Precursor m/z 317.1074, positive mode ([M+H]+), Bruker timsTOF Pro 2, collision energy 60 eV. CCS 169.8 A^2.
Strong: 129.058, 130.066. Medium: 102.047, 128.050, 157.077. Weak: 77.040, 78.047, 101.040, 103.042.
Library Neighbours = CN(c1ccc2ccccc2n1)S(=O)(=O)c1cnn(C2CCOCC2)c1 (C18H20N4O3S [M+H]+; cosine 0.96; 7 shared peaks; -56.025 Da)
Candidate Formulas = C13H23Cl2FO3 (-2.2 ppm), C15H16N4O2S (+2.3 ppm), C9H18F2N4O4S (-4.9 ppm), C11H22ClFN2O3S (-7.1 ppm); 62 CHNOPSFCl formulas within 10 ppm
Formula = C15H16N4O2S
Precursor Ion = C15H17N4O2S+
Smiles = CCn1cc(S(=O)(=O)N(C)c2ccc3ccccc3n2)cn1
